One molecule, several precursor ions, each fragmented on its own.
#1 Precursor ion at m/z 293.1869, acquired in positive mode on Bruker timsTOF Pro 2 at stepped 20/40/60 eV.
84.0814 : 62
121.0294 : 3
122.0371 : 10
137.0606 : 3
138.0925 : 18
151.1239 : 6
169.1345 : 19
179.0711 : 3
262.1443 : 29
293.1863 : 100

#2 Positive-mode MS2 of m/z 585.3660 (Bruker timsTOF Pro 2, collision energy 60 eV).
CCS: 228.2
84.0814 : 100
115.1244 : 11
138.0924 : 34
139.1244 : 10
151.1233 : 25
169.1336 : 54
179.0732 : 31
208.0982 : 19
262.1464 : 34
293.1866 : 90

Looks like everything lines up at 292.1796 from 293.1869 as [M+H]+, 292.1794 from 585.3660 as [2M+H]+ neutral.
Question: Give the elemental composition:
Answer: C16H24N2O3
Question: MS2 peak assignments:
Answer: from the [M+H]+ precursor, 262.1443 C15H20NO3+; 169.1345 C9H17N2O+; 138.0925 C8H12NO+; 122.0371 C7H6O2+; 84.0814 C5H10N+
Question: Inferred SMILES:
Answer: CNC1CCCN(C(=O)CCOc2ccccc2OC)C1
